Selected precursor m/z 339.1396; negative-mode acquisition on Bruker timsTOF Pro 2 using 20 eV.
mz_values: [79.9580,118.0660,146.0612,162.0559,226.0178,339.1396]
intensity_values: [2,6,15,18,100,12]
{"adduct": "[M-H]-", "formula": "C16H24N2O4S", "fragments": "226.0178 C9H8NO4S-; 162.0559 C9H8NO2-; 146.0612 C9H8NO-; 118.0660 C8H8N-", "smiles": "CN(C1CCCCC1)S(=O)(=O)Nc1cccc(CCC(=O)O)c1"}
